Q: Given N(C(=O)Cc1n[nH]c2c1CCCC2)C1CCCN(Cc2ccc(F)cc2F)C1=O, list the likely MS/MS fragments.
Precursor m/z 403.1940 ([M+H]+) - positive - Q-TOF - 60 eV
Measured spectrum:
strong (>30%): 127.0364 [C7H5F2+] 135.0925 163.0877
medium (5-30%): 107.0614 196.0946 [C11H12F2N+]
weak (<5%): 81.0713 91.0556 108.0815 121.0406
